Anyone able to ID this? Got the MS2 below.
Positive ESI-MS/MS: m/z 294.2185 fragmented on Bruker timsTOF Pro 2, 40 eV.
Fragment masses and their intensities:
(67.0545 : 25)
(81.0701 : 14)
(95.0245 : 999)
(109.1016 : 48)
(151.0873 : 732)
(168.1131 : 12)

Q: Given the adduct [M+H]+, what is the neutral mass? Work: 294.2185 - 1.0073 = 293.2112 Da.
Exam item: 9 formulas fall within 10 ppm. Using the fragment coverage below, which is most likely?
C14H32NO3P -2.6 ppm, 95%
C16H27N3O2 +3.1 ppm, 100%
C15H32ClNO2 -3.2 ppm, 95%
C11H28ClN7 +6.0 ppm, 95%
Formula C16H27N3O2 matches the most product ion signal (+3.1 ppm, 5 rings plus double bonds).
With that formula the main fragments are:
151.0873 C8H11N2O+, loss of C8H17NO
109.1016 C8H13+, loss of C8H15N3O2
95.0245 C4H3N2O+, loss of C12H25NO
Our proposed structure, CC(C)Cn1cc(C(=O)NCC2CCCC(C)(C)O2)cn1, matches the formula C16H27N3O2.
